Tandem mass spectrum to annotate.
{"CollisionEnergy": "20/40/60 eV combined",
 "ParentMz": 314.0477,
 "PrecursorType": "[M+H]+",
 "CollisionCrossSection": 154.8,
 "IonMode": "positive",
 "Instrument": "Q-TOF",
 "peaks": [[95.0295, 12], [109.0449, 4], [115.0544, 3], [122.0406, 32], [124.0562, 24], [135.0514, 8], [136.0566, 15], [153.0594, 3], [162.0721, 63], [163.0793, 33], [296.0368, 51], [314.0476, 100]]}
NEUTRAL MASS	313.0396
PRECURSOR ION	C11H12F4NO3S+
FRAGMENTS	296.0368 C11H10F4NO2S+; 163.0793 C10H10FN+; 124.0562 C7H7FN+; 122.0406 C7H5FN+; 109.0449 C7H6F+; 95.0295 C6H4F+
NEUTRAL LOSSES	H2O (water) to 296.0368
DIAGNOSTIC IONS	109.0449 = fluorobenzyl
FORMULA	C11H11F4NO3S
RDBE	5
GROUPS	alcohol, aniline nitrogen, benzene ring, pyrrolidine, trifluoromethyl, aryl fluoride
SMILES	c1c(F)ccc(N2CCC(O)C2)c1S(=O)(=O)C(F)(F)F
